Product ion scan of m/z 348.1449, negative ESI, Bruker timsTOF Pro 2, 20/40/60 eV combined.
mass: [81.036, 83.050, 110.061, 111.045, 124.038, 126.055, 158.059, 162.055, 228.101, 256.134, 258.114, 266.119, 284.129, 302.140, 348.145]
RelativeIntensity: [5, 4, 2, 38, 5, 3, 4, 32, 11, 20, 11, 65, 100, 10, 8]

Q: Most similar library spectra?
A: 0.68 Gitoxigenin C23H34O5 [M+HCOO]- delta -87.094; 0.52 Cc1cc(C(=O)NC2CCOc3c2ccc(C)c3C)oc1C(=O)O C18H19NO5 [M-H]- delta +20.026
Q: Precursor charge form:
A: [M+HCOO]-
Q: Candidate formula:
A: C17H21NO4
Q: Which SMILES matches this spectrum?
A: O=C(NC1CC(c2ccccc2)C1)C1=CC(O)C(O)C(O)C1
